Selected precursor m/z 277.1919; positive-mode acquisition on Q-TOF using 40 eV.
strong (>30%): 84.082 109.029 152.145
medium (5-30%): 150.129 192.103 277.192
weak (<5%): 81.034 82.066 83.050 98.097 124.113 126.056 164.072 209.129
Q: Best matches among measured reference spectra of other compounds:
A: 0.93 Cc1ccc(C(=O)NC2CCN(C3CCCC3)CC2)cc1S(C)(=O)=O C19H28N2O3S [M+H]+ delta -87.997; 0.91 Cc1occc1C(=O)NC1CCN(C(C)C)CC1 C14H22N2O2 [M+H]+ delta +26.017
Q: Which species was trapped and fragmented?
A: [M+H]+
Q: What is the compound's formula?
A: C16H24N2O2
Q: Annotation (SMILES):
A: Cc1cc(C(=O)NC2CCN(C3CCCC3)CC2)co1
